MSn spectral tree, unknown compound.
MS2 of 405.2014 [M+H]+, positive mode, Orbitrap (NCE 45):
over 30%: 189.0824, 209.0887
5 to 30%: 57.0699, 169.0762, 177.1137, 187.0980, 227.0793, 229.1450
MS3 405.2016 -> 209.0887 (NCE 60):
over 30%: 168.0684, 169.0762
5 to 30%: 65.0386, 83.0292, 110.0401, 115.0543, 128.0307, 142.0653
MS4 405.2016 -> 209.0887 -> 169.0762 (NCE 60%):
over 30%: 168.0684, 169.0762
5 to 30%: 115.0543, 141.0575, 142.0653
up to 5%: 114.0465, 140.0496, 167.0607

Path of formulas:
C20H24F3N6+ -(C9H13FN4)-> C11H11F2N2+ -(F2H2)-> C11H9N2+
Q: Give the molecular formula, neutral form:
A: C20H23F3N6
Q: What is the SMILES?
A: CC(C)(C)c1ccc2nnc(C3CCN(c4ncccc4C(F)(F)F)CC3)n2n1
